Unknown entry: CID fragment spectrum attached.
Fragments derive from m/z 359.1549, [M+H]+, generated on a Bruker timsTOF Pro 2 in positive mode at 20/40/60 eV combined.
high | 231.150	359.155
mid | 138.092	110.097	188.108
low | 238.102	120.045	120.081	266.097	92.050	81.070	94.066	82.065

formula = C18H22N4O2S
smiles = CC(C(=O)Nc1nccs1)N1CCC(C(=O)Nc2ccccc2)CC1
